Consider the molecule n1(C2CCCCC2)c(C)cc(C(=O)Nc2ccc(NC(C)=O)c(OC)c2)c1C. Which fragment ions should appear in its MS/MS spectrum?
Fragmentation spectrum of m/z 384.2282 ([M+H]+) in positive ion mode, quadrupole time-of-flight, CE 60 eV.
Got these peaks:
204.1385 (47, C13H18NO+), 137.0710 (38, C7H9N2O+), 122.0605 (999, C7H8NO+), 96.0811 (207, C6H10N+), 94.0655 (76, C6H8N+), 83.0857 (51, C6H11+), 81.0575 (51), 80.0501 (38), 67.0544 (22, C5H7+)
Collision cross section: 208.5
